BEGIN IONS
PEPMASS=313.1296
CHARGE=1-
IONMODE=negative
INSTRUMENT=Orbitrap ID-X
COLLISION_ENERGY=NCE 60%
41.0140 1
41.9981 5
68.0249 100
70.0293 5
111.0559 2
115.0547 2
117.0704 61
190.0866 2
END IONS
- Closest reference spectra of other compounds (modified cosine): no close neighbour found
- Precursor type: [M-H]-
- Monoisotopic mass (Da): 314.1379
- Formula: C16H18N4O3
- For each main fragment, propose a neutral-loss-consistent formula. 117.0704 C9H9-; 70.0293 C3H4NO-; 68.0249 C2H2N3-; 41.9981 CNO-
- Compound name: rac-(3R,4S)-4-phenyl-1-[3-(1H-1,2,3-triazol-1-yl)propanoyl]pyrrolidine-3-carboxylic acid
- Output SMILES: O=C(O)C1CN(C(=O)CCn2ccnn2)CC1c1ccccc1
